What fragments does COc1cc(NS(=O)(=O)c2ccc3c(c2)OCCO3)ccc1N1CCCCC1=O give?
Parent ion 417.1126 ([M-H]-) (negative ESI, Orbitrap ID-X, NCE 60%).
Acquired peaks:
95.014,61;199.007,19 (C8H7O4S-);212.036,22;282.101,22;283.085,24;297.125,30;310.095,32;319.040,96 (C14H11N2O5S-);325.120,85;331.041,100 (C15H11N2O5S-);346.028,22 (C15H10N2O6S-)
